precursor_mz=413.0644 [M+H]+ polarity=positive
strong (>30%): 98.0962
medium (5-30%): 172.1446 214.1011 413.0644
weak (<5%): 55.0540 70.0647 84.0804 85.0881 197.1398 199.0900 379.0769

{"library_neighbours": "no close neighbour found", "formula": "C16H21BrN4O2S", "fragments": "214.1011 C9H16N3OS+; 172.1446 C8H18N3O+; 98.0962 C6H12N+; 70.0647 C4H8N+", "smiles": "O=C(CCN1CCCCC1)NNC(=S)NC(=O)c1ccc(Br)cc1", "instrument": "Orbitrap ID-X", "collision_energy": "merged NCE 20/30/60"}
